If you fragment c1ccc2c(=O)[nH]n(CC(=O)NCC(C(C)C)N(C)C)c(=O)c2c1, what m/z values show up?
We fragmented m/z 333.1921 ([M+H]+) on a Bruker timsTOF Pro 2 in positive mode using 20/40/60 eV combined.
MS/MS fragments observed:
> 30 %: [130.0293; 333.1928; 203.0457; 175.0508; 288.1347]
5–30 %: [148.0401; 102.0342; 220.0721]
Ion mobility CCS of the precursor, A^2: 183.6
